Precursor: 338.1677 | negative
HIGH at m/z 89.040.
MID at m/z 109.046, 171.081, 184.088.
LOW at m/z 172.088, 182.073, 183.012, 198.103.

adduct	[M-H]-
candidate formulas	C20H22FN3O (+0.8 ppm), C12H21N9O3 (-5.2 ppm), C15H28F2NO3P (-7.4 ppm); 30 CHNOPSFCl formulas within 10 ppm
formula	C20H22FN3O
fragments	184.088 C11H10N3-; 182.073 C11H8N3-; 172.088 C10H10N3-; 109.046 C7H6F-; 89.040 C7H5-
smiles	Cc1ccccc1-c1cc(NCc2cccc(C)c2F)n(CCO)n1
name	2-(5-{[(2-fluoro-3-methylphenyl)methyl]amino}-3-(2-methylphenyl)-1H-pyrazol-1-yl)ethan-1-ol
instrument	Bruker timsTOF Pro 2
collision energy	60 eV
ccs	189.4
